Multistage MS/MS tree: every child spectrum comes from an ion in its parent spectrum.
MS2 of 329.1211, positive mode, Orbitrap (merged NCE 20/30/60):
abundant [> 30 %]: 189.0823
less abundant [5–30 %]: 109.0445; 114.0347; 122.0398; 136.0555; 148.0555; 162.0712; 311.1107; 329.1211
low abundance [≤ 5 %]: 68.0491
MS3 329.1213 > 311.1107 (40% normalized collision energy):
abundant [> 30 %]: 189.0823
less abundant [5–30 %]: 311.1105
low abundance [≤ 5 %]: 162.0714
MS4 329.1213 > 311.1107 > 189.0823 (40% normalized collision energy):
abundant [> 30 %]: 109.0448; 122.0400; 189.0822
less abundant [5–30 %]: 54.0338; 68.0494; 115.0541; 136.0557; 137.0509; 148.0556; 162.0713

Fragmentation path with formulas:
C17H15F2N4O+ -(H2O)-> C17H13F2N4+ -(C6H3FN2)-> C11H10FN2+
- Selected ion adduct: [M+H]+
- Anyone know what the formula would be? C17H14F2N4O
- Best-matching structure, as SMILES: O=C(NCCc1ccn(-c2ccc(F)cc2)n1)c1ccc(F)cn1
